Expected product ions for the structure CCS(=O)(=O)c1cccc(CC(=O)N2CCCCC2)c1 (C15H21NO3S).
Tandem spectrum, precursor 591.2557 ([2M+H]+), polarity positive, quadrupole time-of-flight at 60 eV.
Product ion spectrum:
strong (>30%): 296.1325 86.0968
medium (5-30%): 204.1386 183.0479
weak (<5%): 250.0894 203.1311
CCS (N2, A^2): 228.3
